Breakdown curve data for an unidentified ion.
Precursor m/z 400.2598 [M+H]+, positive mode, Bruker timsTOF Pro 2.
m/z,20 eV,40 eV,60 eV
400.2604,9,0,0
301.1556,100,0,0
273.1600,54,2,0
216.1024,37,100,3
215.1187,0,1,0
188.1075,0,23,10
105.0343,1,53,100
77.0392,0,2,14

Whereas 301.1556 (C17H21N2O3+) is the most intense fragment under gentle conditions, 105.0343 (C7H5O+) prevails under harsh ones.
fragments: 301.1556 C17H21N2O3+, 273.1600 C16H21N2O2+, 216.1024 C13H14NO2+, 188.1075 C12H14NO+, 105.0343 C7H5O+, 77.0392 C6H5+
formula: C23H33N3O3
smiles: CC(C)(NC(=O)C1CCCN(C(=O)c2ccccc2)C1)C(=O)NCC1CCCC1
